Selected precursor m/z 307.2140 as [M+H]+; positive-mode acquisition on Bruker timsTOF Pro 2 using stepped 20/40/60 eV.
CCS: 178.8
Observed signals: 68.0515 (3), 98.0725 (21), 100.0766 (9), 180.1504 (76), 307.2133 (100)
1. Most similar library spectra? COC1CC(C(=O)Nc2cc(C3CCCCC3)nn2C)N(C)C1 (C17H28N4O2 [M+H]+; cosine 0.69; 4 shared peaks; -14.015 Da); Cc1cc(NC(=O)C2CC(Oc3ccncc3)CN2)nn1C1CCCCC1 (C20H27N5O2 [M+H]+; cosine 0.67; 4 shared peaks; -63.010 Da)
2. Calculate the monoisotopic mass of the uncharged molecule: 306.2056
3. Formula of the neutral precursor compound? C16H26N4O2
4. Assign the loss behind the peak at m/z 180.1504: C6H9NO2
5. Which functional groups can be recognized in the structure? amide, methoxy, secondary amine, pyrrolidine, pyrazole
6. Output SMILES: COC1CNC(C(=O)Nc2cc(C3CCCCC3)nn2C)C1
7. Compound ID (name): (2S,4S)-N-(3-cyclohexyl-1-methyl-1H-pyrazol-5-yl)-4-methoxypyrrolidine-2-carboxamide
